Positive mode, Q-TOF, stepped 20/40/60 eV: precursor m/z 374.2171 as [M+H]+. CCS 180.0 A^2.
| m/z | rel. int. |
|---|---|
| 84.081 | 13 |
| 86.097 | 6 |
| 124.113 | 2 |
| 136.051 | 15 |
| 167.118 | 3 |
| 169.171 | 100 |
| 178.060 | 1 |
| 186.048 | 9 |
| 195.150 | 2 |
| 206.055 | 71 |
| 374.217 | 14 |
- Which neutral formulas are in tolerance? C14H27F4N5O2 (-0.7 ppm), C14H28ClN9O (-1.9 ppm), C17H26F3N5O (+2.4 ppm), C16H34Cl2FN3O (+9.5 ppm); 43 CHNOPSFCl formulas within 10 ppm
- Which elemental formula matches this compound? C17H26F3N5O
- Structure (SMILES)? Cc1cc(NC(=O)N2CCC(N3CCCCC3)CC2)nn1CC(F)(F)F
